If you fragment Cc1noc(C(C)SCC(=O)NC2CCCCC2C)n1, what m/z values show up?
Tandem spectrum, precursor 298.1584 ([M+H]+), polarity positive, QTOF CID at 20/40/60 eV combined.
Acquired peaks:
69.045 312 C3H5N2+
90.001 146 C2H4NOS+
97.102 381 C7H13+
111.056 151 C5H7N2O+
113.071 163 C5H9N2O+
143.028 86 C5H7N2OS+
157.043 995 C6H9N2OS+
184.054 82 C7H10N3OS+
185.038 986 C7H9N2O2S+
186.095 297 C9H16NOS+
202.065 641 C7H12N3O2S+
298.159 999 C14H24N3O2S+
Ion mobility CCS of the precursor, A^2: 172.1
